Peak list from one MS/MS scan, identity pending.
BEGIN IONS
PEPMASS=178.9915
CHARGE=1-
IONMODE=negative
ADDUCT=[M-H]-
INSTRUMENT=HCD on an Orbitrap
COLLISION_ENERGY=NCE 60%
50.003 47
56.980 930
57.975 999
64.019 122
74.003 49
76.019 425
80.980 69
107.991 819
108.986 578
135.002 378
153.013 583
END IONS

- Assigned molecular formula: C7H4N2O2S
- Can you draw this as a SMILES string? O=C(O)c1ccc2nsnc2c1
- What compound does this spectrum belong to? 2,1,3-Benzothiadiazole-5-carboxylic acid
